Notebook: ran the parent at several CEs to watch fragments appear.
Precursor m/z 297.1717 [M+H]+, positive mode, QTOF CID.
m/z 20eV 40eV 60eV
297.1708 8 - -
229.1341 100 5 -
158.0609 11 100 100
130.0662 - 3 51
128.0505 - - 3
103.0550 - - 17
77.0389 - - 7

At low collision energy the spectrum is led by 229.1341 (C14H17N2O+); at high energy, 158.0609 (C10H8NO+) takes over.
Dominant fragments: 229.1341 C14H17N2O+; 158.0609 C10H8NO+; 130.0662 C9H8N+. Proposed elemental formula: C17H20N4O. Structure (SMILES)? n1(CC(C)CNC(=O)c2c(C)[nH]c3ccccc23)ccnc1.
